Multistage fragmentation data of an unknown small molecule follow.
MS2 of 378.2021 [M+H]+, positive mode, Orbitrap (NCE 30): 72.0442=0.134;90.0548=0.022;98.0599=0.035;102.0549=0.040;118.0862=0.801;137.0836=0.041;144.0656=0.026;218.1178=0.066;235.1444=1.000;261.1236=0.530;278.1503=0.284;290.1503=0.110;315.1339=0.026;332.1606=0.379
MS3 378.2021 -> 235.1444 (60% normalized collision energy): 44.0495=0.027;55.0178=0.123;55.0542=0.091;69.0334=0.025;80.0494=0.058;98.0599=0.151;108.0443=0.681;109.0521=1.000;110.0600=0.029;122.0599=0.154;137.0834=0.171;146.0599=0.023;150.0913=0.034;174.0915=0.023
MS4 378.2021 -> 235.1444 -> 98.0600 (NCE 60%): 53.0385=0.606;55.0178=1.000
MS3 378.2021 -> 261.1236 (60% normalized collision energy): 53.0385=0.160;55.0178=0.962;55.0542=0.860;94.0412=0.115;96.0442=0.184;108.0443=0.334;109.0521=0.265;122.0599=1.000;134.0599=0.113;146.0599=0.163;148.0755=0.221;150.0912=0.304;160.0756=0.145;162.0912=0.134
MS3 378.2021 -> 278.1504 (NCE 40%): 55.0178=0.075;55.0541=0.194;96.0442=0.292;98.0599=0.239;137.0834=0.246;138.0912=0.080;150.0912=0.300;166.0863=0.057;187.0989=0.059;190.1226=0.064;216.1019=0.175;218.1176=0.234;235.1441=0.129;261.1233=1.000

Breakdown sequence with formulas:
C19H28N3O5+ -(C6H9NO3)-> C13H19N2O2+ -(C8H11NO)-> C5H8NO+
C19H28N3O5+ -(C5H11NO2)-> C14H17N2O3+
C19H28N3O5+ -(C5H8O2)-> C14H20N3O3+
FORMULA	C19H27N3O5
SMILES	CCOC(=O)CCNC(=O)NCC1CC(=O)N(c2ccc(OCC)cc2)C1
